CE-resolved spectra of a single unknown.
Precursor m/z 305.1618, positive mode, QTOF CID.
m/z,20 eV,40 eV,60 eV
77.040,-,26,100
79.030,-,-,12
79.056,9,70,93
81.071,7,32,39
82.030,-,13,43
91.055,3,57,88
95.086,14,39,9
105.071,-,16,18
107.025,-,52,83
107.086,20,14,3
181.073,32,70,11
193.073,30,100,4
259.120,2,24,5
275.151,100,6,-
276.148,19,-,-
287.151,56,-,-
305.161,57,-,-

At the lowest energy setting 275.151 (C14H19N4O2+) is the base peak; at the highest, 77.040 (C6H5+) is.
ADDUCT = [M+H]+
FRAGMENTS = 287.151 C15H19N4O2+; 275.151 C14H19N4O2+; 259.120 C13H15N4O2+; 193.073 C8H9N4O2+; 181.073 C7H9N4O2+; 107.086 C8H11+; 107.025 C5H3N2O+; 105.071 C8H9+
FORMULA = C15H20N4O3
SMILES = Cn1c(N2CCCC23CCOCC3)c(C#N)c(=O)n(C)c1=O
